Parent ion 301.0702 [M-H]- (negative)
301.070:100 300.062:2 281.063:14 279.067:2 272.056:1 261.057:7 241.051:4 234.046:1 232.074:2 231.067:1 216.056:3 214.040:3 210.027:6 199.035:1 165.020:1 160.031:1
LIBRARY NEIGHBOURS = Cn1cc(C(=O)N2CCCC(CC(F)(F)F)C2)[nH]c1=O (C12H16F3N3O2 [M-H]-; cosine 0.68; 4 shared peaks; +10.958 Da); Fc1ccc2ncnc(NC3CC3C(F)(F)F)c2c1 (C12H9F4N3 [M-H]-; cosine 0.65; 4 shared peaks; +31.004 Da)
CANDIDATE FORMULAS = C15H9F3N4 (-1.5 ppm), C14H13F3O4 (+2.9 ppm), C10H15FN6S2 (-2.9 ppm), C8H15FN2O9 (+4.4 ppm); 30 CHNOPSFCl formulas within 5 ppm
FORMULA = C15H9F3N4
FRAGMENTS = 281.063 C15H7F2N4-, 261.057 C15H6FN4-, 241.051 C15H5N4-, 216.056 C14H6N3-
SMILES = FC(F)(F)c1nc2ccc(-c3nc4ccccc4[nH]3)cc2[nH]1
INSTRUMENT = Orbitrap ID-X
COLLISION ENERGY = stepped or merged NCE 20/60/75
